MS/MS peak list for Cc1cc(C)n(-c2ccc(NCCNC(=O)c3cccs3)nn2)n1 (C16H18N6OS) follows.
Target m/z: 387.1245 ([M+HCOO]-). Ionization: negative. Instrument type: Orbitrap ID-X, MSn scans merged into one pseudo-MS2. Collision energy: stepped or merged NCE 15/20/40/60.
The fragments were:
41.998 (62, CNO-), 44.998 (17), 82.996 (13, C4H3S-), 188.094 (8, C9H10N5-), 257.116 (65, C12H13N6O-), 341.118 (100, C16H17N6OS-)
